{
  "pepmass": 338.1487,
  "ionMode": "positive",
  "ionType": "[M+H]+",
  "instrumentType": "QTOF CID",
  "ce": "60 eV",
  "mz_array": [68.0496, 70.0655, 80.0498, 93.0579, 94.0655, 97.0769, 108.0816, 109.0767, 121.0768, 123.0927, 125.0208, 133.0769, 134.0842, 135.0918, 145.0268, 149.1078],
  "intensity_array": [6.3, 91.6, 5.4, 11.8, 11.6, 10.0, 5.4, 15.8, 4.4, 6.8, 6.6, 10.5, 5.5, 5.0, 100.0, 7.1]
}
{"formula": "C17H18F3N3O", "groups": "amide, benzene ring, pyrrolidine, pyrazole, aryl fluoride", "smiles": "c1(C)[nH]nc(C)c1C1CCCN1C(=O)Cc1cc(F)c(F)cc1F", "name": "1-[2-(3,5-dimethyl-1H-pyrazol-4-yl)pyrrolidin-1-yl]-2-(2,4,5-trifluorophenyl)ethan-1-one"}
